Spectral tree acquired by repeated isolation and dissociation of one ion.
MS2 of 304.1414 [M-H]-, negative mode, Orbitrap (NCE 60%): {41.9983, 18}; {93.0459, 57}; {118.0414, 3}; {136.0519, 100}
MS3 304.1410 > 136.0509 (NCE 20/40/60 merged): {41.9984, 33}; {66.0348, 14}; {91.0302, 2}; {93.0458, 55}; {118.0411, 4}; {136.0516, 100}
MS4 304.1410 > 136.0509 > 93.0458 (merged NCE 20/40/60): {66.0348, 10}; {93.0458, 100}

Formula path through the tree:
C14H18N5O3- -(C8H12N2O2)-> C6H6N3O- -(CHNO)-> C5H5N2-
FORMULA: C14H19N5O3
SMILES: CCC(=O)N1CCC(NC(=O)Nc2ccc(C(N)=O)nc2)C1
